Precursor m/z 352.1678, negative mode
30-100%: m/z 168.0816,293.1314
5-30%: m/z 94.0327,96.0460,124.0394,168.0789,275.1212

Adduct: [M-H]-
Neutral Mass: 353.1739
Formula: C20H23N3O3
Smiles: C1CN(C(=O)c2cncc(-c3ccc(C)cc3)c2)CC(O)(CC(N)=O)C1
Instrument: Bruker timsTOF Pro 2
Collision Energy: 40 eV
Ccs: 187.2
